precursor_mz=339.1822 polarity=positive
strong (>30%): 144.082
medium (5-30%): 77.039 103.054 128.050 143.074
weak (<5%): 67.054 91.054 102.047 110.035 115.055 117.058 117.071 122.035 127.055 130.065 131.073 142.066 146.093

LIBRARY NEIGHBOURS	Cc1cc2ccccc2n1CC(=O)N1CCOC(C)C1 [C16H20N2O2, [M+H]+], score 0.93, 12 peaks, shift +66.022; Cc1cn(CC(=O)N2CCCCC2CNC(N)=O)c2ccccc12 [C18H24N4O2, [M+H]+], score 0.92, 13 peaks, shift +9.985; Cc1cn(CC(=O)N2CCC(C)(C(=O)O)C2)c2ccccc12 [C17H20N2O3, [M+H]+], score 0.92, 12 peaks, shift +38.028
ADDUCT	[M+H]+
CANDIDATE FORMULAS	C11H24ClFN8O (+1.1 ppm), C16H23FN4O3 (-1.5 ppm), C19H22N4O2 (+1.9 ppm), C16H26ClF3N2 (+3.7 ppm), C13H24F2N4O4 (-4.8 ppm); 39 CHNOPSFCl formulas within 10 ppm
FORMULA	C19H22N4O2
FRAGMENTS	144.082 C10H10N+; 143.074 C10H9N+; 128.050 C9H6N+
DIAGNOSTIC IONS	130.065 = indolylmethyl (quinolinium), 77.039 = phenyl
SMILES	c1(CC(=O)Nc2cnn(CC3CCCO3)c2)cn(C)c2ccccc12
NAME	2-(1-methyl-1H-indol-3-yl)-N-{1-[(oxolan-2-yl)methyl]-1H-pyrazol-4-yl}acetamide
INSTRUMENT	Bruker timsTOF Pro 2
COLLISION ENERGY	60 eV
CCS	189.6
